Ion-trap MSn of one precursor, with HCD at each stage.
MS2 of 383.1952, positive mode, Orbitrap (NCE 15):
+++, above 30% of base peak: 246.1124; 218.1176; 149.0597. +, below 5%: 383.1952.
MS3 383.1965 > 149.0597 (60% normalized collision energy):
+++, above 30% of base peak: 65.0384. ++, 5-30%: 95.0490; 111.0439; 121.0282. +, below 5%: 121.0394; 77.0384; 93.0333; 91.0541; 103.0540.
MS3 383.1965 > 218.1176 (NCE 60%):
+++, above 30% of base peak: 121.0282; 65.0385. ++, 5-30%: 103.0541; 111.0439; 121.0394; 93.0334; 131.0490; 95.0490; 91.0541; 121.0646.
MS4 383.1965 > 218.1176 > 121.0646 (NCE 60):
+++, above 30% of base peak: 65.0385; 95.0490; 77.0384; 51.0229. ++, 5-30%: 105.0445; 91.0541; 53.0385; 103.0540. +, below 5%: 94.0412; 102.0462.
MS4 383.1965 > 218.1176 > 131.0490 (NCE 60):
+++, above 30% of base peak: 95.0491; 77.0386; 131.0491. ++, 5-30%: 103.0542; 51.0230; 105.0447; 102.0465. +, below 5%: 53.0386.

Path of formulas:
C22H27N2O4+ -(C13H18N2O2)-> C9H9O2+
C22H27N2O4+ -(C9H11NO2)-> C13H16NO2+ -(C5H7NO)-> C8H9O+
C22H27N2O4+ -(C9H11NO2)-> C13H16NO2+ -(C4H9NO)-> C9H7O+
ADDUCT	[M+H]+
FORMULA	C22H26N2O4
SMILES	C1CCC(C(=O)NCCc2ccc(O)cc2)N1C(=O)c1ccccc1OCC
